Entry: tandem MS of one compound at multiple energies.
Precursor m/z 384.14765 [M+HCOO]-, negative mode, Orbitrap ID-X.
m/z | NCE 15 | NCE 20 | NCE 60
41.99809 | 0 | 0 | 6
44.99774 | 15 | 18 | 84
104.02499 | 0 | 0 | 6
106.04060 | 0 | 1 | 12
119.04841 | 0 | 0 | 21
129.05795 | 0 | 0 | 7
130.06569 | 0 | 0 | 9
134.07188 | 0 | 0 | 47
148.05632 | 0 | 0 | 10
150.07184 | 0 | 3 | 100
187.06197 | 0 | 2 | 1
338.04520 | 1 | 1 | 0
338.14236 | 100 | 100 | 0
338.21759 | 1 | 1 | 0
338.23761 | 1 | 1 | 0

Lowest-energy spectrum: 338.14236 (C18H17FN5O-) on top. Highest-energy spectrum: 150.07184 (C9H9FN-) on top.
{"formula": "C18H18FN5O", "smiles": "Cn1cc(-c2nn(C)cc2C(=O)Nc2ccc(F)c(C3CC3)c2)cn1"}
